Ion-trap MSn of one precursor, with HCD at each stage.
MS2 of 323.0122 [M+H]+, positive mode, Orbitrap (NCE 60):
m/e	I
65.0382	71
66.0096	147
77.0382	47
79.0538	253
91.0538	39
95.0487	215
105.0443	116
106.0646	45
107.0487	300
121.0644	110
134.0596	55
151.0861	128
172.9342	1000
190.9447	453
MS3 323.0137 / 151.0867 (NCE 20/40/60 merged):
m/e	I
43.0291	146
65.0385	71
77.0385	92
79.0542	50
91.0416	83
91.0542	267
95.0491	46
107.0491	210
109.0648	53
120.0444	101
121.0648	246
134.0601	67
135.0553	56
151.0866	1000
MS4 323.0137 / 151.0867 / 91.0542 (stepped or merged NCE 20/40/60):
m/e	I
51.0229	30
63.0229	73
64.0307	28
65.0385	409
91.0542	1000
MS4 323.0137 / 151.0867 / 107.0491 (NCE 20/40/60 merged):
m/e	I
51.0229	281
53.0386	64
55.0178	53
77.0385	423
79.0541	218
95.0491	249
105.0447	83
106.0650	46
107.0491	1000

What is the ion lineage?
C12H12BrN4O2+, minus C4HBrN2O gives C8H11N2O+, minus CH4N2O gives C7H7+
C12H12BrN4O2+, minus C4HBrN2O gives C8H11N2O+, minus CH4N2 gives C7H7O+
1. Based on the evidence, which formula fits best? C12H11BrN4O2
2. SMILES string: COc1ccccc1C=NNC(=O)c1[nH]ncc1Br
